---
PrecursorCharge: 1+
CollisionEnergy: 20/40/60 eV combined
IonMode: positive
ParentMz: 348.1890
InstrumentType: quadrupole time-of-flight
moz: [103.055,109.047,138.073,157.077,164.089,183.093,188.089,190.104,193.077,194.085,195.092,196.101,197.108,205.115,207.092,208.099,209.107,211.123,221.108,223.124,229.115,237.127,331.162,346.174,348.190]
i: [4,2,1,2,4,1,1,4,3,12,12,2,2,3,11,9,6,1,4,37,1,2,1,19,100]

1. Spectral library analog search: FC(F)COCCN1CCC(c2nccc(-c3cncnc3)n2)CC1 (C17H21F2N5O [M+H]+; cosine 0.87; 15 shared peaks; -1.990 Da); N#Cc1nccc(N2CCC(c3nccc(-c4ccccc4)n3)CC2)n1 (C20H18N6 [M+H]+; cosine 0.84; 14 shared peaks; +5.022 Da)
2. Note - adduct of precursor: [M+H]+
3. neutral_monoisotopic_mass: 347.1809
4. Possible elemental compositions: C19H23F2N3O (+2.3 ppm), C17H28F2NO2P (-2.4 ppm), C10H27ClFN7O3 (-8.8 ppm); 36 CHNOPSFCl formulas within 10 ppm
5. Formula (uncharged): C19H23F2N3O
6. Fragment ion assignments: 209.107 C14H13N2+; 208.099 C14H12N2+; 207.092 C14H11N2+; 195.092 C13H11N2+; 190.104 C9H14F2NO+
7. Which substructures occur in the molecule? tertiary amine, benzene ring, piperidine, pyrimidine
8. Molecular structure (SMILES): FC(F)COCCN1CCC(c2nccc(-c3ccccc3)n2)CC1
9. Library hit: 2-{1-[2-(2,2-difluoroethoxy)ethyl]piperidin-4-yl}-4-phenylpyrimidine
